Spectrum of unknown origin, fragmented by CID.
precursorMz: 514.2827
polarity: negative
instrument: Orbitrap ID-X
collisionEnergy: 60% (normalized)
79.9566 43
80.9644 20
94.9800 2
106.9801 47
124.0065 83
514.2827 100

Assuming [M-H]-, subtracting the adduct gives 514.2827 + 1.0073 = 515.2900 Da for the neutral.
How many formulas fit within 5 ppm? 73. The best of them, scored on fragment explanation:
C19H42FN7O6S -0.3 ppm, 100%
C27H46FNO3S2 -0.7 ppm, 100%
C22H41N7O5S +1.9 ppm, 100%
C26H45NO7S -3.3 ppm, 100%
Same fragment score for C26H45NO7S and C22H41N7O5S; reported formula C26H45NO7S (error -3.3 ppm, RDBE 5).
Key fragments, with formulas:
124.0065 C2H6NO3S-, loss of C24H38O4; taurine
106.9801 C2H3O3S-, loss of C24H41NO4
80.9644 HO3S-, loss of C26H43NO4
79.9566 O3S-, loss of C26H44NO4; SO3 radical anion
Candidate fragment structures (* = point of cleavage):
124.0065 *NCCS(=O)(=O)O
106.9801 *CCS(=O)(=O)O
80.9644 *S(=O)(=O)O
79.9566 *S(=O)(=O)O
Pretty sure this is CC(CCC(=O)NCCS(=O)(=O)O)C1CCC2C3C(O)CC4CC(O)CCC4(C)C3CC(O)C12C - formula checks out as C26H45NO7S.
State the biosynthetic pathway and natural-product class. Terpenoids / Steroids
